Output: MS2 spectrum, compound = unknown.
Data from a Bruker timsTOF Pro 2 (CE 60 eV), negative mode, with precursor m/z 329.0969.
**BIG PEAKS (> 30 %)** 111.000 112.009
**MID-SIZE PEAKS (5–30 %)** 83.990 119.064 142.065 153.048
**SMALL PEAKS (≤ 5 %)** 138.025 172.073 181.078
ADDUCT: [M-H]-
FORMULA: C17H18N2O3S
SMILES: O=C(CCc1ccc(C(=O)O)cc1)NC(c1nccs1)C1CC1
